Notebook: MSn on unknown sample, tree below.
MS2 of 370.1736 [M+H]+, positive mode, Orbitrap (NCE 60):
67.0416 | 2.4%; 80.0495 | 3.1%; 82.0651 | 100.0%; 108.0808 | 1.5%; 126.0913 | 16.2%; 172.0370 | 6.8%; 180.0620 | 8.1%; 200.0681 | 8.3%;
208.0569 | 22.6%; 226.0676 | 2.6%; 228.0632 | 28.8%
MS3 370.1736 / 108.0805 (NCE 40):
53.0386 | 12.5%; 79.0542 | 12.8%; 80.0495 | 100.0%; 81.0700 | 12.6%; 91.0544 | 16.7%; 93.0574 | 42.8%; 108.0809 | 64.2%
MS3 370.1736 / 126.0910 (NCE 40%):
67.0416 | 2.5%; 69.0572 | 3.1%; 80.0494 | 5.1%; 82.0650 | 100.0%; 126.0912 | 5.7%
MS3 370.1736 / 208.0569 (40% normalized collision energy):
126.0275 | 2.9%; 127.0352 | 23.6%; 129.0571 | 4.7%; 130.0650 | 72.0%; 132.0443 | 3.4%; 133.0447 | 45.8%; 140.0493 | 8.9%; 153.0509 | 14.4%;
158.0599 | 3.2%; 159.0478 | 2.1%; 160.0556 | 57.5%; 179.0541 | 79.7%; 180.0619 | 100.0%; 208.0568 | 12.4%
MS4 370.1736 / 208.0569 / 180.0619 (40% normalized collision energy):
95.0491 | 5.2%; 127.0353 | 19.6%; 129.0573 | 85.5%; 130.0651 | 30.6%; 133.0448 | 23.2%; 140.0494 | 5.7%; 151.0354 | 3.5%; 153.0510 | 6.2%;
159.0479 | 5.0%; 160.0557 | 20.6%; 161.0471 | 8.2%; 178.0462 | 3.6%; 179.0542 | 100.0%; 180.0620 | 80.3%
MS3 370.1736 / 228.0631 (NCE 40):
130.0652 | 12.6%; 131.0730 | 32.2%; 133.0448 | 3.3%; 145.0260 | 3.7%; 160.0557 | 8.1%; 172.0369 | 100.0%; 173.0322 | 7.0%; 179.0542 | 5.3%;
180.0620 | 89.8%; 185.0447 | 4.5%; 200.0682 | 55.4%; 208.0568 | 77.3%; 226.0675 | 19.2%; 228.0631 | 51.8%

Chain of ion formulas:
C18H23F3N3O2+, minus C11H13F3N2O2 gives C7H10N+
C18H23F3N3O2+, minus C11H11F3N2O gives C7H12NO+
C18H23F3N3O2+, minus C7H15FN2O gives C11H8F2NO+, minus CO gives C10H8F2N+
C18H23F3N3O2+, minus C7H14N2O gives C11H9F3NO+
Q: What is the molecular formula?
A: C18H22F3N3O2
Q: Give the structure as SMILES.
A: O=C(CCC1CCNC1)NC1CC(=O)N(c2cccc(C(F)(F)F)c2)C1
